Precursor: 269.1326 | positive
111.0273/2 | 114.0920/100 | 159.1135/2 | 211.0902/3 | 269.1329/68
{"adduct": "[M+H]+", "candidate_formulas": "C13H20N2O2S (+2.9 ppm), C10H19ClF2N4 (-4.9 ppm), C9H20N2O7 (-6.4 ppm), C10H18F2N2O4 (+6.9 ppm); 19 CHNOPSFCl formulas within 10 ppm", "formula": "C13H20N2O2S", "fragments": "114.0920 C6H12NO+", "name": "2-(2-methylmorpholin-4-yl)-N-[2-(thiophen-2-yl)ethyl]acetamide", "smiles": "CC1CN(CC(=O)NCCc2cccs2)CCO1", "instrument": "Bruker timsTOF Pro 2", "collision_energy": "20 eV", "ccs": "161.7"}
